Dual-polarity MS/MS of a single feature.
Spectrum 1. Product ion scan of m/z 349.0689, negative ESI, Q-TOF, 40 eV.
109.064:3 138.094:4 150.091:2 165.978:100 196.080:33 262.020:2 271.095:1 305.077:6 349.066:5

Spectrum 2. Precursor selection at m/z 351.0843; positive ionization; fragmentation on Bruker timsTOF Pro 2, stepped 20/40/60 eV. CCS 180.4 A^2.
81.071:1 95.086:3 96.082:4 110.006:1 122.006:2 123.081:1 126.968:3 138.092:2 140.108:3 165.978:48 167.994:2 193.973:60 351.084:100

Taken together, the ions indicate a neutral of 350.0762 from 349.0689 as [M-H]-, 350.0770 from 351.0843 as [M+H]+.
Formula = C16H18N2O3S2
Fragments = from the [M-H]- precursor, 305.077 C15H17N2OS2-, 165.978 C7H4NS2-, 138.094 C8H12NO-
Smiles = O=C(O)CCC1CCCN(C(=O)c2cnc(-c3ccsc3)s2)C1
